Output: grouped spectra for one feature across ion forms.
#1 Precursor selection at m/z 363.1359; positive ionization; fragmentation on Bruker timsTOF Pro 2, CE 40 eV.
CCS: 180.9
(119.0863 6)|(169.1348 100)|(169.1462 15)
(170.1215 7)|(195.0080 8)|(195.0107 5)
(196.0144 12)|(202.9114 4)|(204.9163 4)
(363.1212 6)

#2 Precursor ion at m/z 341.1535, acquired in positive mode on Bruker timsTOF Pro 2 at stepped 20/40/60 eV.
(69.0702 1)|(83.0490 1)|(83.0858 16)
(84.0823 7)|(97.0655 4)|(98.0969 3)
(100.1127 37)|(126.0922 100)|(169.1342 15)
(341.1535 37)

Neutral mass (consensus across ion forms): 340.1467 from 363.1359 as [M+Na]+, 340.1462 from 341.1535 as [M+H]+
1. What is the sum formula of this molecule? C16H24N2O4S
2. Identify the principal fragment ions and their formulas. from the [M+Na]+ precursor, 195.0107 C9H7O3S+, 169.1348 C9H17N2O+
3. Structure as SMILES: CC1CCN(C(=O)NCCOc2ccc(S(C)(=O)=O)cc2)CC1
